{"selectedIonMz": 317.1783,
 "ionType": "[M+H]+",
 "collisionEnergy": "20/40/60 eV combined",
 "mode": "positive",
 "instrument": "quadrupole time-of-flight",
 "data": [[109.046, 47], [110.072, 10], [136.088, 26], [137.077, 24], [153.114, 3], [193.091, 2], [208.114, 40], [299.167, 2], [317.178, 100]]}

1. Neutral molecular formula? C17H21FN4O
2. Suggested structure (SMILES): Cc1ccc(NCCNC(=O)C(C)(C)c2ccccc2F)nn1
